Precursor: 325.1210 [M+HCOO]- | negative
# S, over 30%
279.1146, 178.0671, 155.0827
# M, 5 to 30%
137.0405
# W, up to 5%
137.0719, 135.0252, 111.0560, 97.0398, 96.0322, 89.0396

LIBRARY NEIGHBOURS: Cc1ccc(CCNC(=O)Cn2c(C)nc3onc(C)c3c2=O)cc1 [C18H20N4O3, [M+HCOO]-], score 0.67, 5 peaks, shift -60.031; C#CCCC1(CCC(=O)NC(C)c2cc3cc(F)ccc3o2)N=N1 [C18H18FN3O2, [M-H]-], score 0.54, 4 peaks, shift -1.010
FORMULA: C14H17FN2O3
GROUPS: alcohol, urea, benzene ring, furan, aryl fluoride
SMILES: CC(O)CNC(=O)NC(C)c1cc2cccc(F)c2o1
NAME: 1-[1-(7-fluoro-1-benzofuran-2-yl)ethyl]-3-[(2R)-2-hydroxypropyl]urea
INSTRUMENT: Bruker timsTOF Pro 2
COLLISION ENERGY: 20/40/60 eV combined
CCS: 188.8
